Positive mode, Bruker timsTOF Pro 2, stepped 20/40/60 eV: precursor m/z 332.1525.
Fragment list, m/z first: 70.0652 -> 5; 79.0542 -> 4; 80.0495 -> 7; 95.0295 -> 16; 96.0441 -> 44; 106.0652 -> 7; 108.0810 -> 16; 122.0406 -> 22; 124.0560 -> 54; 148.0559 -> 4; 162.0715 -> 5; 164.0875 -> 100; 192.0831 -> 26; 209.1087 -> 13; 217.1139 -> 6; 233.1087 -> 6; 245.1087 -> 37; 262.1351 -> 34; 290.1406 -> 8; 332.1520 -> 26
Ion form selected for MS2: [M+H]+. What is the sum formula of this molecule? C16H18FN5O2. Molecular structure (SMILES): O=C(C)NCc1cn(C2CCCN(c3cccc(F)c3)C2=O)nn1. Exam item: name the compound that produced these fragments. N-({1-[1-(3-fluorophenyl)-2-oxopiperidin-3-yl]-1H-1,2,3-triazol-4-yl}methyl)acetamide.
